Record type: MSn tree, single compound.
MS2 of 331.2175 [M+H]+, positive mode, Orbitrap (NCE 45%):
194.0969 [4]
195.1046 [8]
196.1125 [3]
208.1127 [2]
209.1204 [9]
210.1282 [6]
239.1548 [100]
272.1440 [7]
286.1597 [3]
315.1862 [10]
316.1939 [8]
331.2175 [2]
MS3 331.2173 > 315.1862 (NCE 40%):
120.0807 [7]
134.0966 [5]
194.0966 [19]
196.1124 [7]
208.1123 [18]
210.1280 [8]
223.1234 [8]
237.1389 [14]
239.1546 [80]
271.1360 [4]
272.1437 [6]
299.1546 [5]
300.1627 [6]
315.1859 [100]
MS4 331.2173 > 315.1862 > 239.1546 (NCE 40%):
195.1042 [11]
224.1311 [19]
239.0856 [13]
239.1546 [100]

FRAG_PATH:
C23H27N2+ -(CH4)-> C22H23N2+ -(C6H4)-> C16H19N2+
formula	C23H26N2
class	Triphenyl compounds
smiles	CN(C)c1ccc(C(c2ccccc2)c2ccc(N(C)C)cc2)cc1
name	Leucomalachite green
